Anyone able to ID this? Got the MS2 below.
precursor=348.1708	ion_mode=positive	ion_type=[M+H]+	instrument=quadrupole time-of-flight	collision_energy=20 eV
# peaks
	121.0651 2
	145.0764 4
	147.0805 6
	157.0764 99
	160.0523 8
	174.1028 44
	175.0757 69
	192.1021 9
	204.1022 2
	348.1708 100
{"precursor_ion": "C21H22N3O2+", "formula": "C21H21N3O2", "groups": "amide; methoxy; benzene ring; imidazole", "smiles": "c1nc(CNC(=O)C2CC2c2ccc(OC)cc2)[nH]c1-c1ccccc1"}
